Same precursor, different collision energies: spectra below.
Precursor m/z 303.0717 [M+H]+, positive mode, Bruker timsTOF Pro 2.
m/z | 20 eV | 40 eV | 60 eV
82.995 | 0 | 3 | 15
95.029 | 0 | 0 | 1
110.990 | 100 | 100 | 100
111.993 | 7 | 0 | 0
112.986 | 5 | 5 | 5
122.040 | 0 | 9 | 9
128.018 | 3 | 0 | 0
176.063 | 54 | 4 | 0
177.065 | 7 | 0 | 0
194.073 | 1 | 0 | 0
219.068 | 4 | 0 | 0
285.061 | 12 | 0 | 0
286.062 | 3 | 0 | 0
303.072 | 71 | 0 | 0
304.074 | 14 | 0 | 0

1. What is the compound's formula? C14H11FN4OS
2. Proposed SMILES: C(NC(=O)c1cccs1)c1nc(-c2ccc(F)cc2)n[nH]1
